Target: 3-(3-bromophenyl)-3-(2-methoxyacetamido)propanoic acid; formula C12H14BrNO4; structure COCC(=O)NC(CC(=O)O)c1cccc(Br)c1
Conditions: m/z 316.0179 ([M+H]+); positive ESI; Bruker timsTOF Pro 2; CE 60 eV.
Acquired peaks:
strong (>30%): 102.0471 77.0394
medium (5-30%): 156.9657 168.9673 180.9667 183.9759 184.9608 130.0421
weak (<5%): 208.9578 103.0559 129.0569 104.0610 180.9724
Collision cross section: 162.8
